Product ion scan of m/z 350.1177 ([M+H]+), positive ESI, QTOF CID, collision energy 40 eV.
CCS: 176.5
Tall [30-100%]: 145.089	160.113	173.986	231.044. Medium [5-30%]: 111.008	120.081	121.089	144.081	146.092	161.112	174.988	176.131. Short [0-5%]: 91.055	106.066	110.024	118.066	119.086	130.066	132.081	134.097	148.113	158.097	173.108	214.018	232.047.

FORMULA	C16H19N3O4S
SMILES	CC1CN(C)c2ccccc2CN1C(=O)c1ccc(S(N)(=O)=O)o1
